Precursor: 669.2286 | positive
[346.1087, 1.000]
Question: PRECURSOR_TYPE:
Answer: [2M+Na]+
Question: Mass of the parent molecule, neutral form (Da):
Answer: 323.1191
Question: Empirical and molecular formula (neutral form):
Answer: C16H21NO4S
Question: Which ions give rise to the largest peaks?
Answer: 346.1087 C16H21NNaO4S+
Question: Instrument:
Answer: Bruker timsTOF Pro 2
Question: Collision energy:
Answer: stepped 20/40/60 eV
Question: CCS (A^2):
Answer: 250.3
